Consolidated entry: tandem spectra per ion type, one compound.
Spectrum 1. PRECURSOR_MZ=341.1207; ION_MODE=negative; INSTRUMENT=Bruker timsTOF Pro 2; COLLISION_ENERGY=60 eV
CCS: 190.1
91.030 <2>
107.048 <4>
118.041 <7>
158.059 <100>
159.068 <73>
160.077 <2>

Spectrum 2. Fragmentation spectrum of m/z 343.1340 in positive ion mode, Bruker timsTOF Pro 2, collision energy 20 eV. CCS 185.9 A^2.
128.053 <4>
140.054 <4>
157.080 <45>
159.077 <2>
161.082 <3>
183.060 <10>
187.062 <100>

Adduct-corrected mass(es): 342.1280 from 341.1207 as [M-H]-; 342.1267 from 343.1340 as [M+H]+.
- Identify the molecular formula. C16H18N6OS
- Interpreted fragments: from the [M+H]+ precursor, 187.062 C9H7N4O+, 183.060 C8H11N2OS+, 157.080 C7H13N2S+, 140.054 C7H10NS+, 128.053 C6H10NS+
- SMILES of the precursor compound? Cc1cnc(C(C)CNC(=O)Nc2ccc(-n3cccn3)nc2)s1
